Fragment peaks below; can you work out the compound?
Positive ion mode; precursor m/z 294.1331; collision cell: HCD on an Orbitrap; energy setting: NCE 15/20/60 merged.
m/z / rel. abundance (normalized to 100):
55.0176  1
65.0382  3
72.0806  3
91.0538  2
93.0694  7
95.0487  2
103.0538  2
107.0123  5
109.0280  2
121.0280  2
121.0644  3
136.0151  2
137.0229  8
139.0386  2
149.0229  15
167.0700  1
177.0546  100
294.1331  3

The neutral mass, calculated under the [M+H]+ assumption, is 294.1331 - 1.0073 = 293.1258 Da.
For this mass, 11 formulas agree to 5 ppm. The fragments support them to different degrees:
C10H20ClN5O3 +1.2 ppm, 73%
C15H19NO5 -1.7 ppm, 100%
C9H20N5O4P +1.8 ppm, 79%
C8H19N7O3S -4.0 ppm, 79%
C15H19NO5 explains the most fragment signal, so it is taken as the formula (-1.7 ppm, 7 rings plus double bonds).
My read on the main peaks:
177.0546 C10H9O3+, loss of C5H11NO2
149.0229 C8H5O3+, loss of C7H15NO2
137.0229 C7H5O3+, loss of C8H15NO2
107.0123 C6H3O2+, loss of C9H17NO3
93.0694 C7H9+, loss of C8H11NO5
65.0382 C5H5+, loss of C10H15NO5
Substructures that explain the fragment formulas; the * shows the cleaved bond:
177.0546 *C(=O)c1ccc2c(c1)OCCCO2
The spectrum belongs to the C15H19NO5 compound CC(C)C(NC(=O)c1ccc2c(c1)OCCCO2)C(=O)O.
Stereo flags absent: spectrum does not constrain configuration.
